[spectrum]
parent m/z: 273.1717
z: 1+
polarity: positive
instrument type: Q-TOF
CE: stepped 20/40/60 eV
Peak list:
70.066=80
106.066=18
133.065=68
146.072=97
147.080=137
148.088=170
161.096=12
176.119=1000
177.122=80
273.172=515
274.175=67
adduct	[M+H]+
neutral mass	272.1637
precursor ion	C15H21N4O+
fragments	176.119 C10H14N3+; 148.088 C8H10N3+; 146.072 C8H8N3+
diagnostic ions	70.066 = pyrrolinium (proline/pyrrolidine immonium)
formula	C15H20N4O
rdbe	8
groups	amide, secondary amine, benzene ring, pyrrolidine, imidazole
smiles	CCn1c(NC(=O)C2CCCN2)nc2cc(C)ccc21
name	N-(1-ethyl-5-methyl-1H-1,3-benzodiazol-2-yl)pyrrolidine-2-carboxamide
